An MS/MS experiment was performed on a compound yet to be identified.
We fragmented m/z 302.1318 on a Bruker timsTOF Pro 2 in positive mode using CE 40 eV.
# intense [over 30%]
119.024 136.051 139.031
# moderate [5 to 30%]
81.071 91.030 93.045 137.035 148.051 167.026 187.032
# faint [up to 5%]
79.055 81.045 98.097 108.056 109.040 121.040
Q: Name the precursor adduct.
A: [M+H]+
Q: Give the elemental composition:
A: C13H17F2N3O3
Q: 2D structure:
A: c1cc(NC(=O)NCC2CCCC2O)cnc1OC(F)F
